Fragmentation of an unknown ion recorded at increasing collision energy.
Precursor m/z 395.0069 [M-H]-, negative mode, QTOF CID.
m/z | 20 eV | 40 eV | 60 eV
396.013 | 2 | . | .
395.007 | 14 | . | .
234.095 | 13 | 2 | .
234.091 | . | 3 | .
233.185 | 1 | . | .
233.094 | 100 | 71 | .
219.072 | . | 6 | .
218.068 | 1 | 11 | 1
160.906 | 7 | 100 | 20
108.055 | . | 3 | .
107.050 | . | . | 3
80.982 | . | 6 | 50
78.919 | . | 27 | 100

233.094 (C12H13N2O3-) dominates at low energy and 78.919 (Br-) at high energy.
1. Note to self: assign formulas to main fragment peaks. 233.094 C12H13N2O3-; 160.906 C4H2BrS-; 80.982 C4HS-; 78.919 Br-
2. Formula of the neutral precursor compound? C16H17BrN2O3S
3. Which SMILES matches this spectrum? s1c(Br)ccc1C(=O)NC(C)C(=O)NCc1cccc(OC)c1
4. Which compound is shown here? 2-[(5-bromothiophen-2-yl)formamido]-N-[(3-methoxyphenyl)methyl]propanamide
